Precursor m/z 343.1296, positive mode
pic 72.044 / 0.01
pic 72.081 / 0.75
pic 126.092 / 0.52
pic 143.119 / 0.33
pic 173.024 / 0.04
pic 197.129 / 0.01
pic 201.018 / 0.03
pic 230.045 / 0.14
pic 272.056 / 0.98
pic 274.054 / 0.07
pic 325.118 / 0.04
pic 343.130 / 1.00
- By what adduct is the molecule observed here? [M+H]+
- Molecular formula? C16H20F2N2O2S
- Label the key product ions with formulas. 325.118 C16H19F2N2OS+, 272.056 C12H12F2NO2S+, 230.045 C10H10F2NOS+, 201.018 C9H7F2OS+, 173.024 C8H7F2S+, 143.119 C7H15N2O+, 126.092 C7H12NO+, 72.081 C4H10N+
- Total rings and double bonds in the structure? 7
- Write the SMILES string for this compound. O=C(CCSc1cc(F)ccc1F)NCCC(=O)N1CCCC1
- Compound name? 3-[(2,5-difluorophenyl)sulfanyl]-N-[3-oxo-3-(pyrrolidin-1-yl)propyl]propanamide
- Instrument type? Bruker timsTOF Pro 2
- Which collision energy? 20 eV
- CCS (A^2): 178.1
